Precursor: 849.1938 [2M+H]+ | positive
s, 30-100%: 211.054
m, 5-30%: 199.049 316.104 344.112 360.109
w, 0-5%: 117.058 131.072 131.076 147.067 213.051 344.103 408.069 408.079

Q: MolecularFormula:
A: C17H15F3N6O2S
Q: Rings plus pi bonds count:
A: 12
Q: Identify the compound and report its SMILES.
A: NS(=O)(=O)c1ccc2c(c1)CCN2Cc1nnnn1-c1ccc(C(F)(F)F)cc1
Q: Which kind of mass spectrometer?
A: Bruker timsTOF Pro 2
Q: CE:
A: 60 eV
Q: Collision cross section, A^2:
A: 273.3
